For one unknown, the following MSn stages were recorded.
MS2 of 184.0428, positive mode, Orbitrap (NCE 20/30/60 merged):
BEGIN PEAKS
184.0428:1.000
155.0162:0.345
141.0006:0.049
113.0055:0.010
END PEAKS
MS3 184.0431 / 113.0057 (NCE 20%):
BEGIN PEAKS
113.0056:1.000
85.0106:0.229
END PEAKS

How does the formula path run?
C8H10NO2S+, minus C3H5NO gives C5H5OS+
Adduct: [M+H]+
Formula: C8H9NO2S
Smiles: O=C(O)c1cc2c(s1)CCNC2
